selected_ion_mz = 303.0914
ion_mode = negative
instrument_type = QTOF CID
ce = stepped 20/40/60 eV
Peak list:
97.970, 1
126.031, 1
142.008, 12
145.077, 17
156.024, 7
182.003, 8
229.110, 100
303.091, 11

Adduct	[M-H]-
Fragments	182.003 C6H4N3O2S-, 156.024 C5H6N3OS-, 142.008 C4H4N3OS-
Formula	C14H16N4O2S
Smiles	c1(C)cc(C)ccc1NC(=O)CSc1nnc(C)c(O)n1
Name	N-(2,4-dimethylphenyl)-2-[(5-hydroxy-6-methyl-1,2,4-triazin-3-yl)sulfanyl]acetamide
